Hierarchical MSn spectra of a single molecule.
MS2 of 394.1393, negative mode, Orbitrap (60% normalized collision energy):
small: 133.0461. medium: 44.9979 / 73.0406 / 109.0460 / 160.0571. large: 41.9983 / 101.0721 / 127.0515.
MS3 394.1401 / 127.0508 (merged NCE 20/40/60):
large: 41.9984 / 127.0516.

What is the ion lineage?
C16H20F4N3O4-, minus C11H13F4NO2 gives C5H7N2O2-
1. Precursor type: [M+HCOO]-
2. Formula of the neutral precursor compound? C15H19F4N3O2
3. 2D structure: FC(F)(F)CNC(C(=O)NCC(=O)NCC)c1ccc(F)cc1C
